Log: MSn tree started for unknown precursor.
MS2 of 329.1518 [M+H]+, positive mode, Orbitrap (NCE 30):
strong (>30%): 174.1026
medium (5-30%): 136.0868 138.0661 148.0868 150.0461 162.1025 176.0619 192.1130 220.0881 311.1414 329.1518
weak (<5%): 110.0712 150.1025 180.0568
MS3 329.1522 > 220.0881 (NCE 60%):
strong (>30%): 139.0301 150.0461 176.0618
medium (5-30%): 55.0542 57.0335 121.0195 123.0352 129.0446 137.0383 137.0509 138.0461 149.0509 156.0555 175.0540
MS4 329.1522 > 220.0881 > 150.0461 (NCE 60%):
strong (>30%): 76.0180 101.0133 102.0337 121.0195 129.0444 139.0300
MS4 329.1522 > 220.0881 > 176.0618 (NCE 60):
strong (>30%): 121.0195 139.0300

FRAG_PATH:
C16H18FN6O+ -(C5H7N3)-> C11H11FN3O+ -(C4H6O)-> C7H5FN3+
C16H18FN6O+ -(C5H7N3)-> C11H11FN3O+ -(C2H4O)-> C9H7FN3+
Question: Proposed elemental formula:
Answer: C16H17FN6O
Question: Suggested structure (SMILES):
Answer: N#Cc1cnc(NCC2CCC(c3nc(C4CC4)n[nH]3)O2)c(F)c1
Question: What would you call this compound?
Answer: 6-({[(2R,5S)-5-(3-cyclopropyl-1H-1,2,4-triazol-5-yl)oxolan-2-yl]methyl}amino)-5-fluoropyridine-3-carbonitrile
